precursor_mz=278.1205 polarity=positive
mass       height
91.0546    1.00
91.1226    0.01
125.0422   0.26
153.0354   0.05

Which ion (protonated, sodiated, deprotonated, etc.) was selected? [M+NH4]+
Best-fit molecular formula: C15H16O2S
Annotated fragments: 153.0354 C8H9OS+; 125.0422 C7H9S+; 91.0546 C7H7+
Deduced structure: Cc1ccc(S(=O)(=O)Cc2ccccc2)c(C)c1
Instrument: Bruker timsTOF Pro 2
Collision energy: 40 eV
Collision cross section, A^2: 238.7
